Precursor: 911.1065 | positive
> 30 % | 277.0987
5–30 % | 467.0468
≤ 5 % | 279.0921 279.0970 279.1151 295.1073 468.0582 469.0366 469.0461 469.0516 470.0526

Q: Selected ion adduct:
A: [2M+Na]+
Q: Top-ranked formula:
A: C18H21ClN2O5S2
Q: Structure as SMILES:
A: Cc1ccc(S(=O)(=O)N2CCCCC2)cc1NS(=O)(=O)c1cccc(Cl)c1O
Q: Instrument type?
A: Bruker timsTOF Pro 2
Q: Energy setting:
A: 60 eV
Q: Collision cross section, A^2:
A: 277.3
